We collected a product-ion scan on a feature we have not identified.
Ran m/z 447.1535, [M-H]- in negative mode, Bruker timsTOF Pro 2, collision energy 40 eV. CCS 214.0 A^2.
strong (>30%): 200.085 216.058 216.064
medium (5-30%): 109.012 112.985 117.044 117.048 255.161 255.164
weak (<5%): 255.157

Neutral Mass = 448.1603
Formula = C21H28N4O3S2
Rdbe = 10
Smiles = CC(C)CN(C(=O)CSc1nc(C2CC2)n(-c2ccccc2)n1)C1CCS(=O)(=O)C1
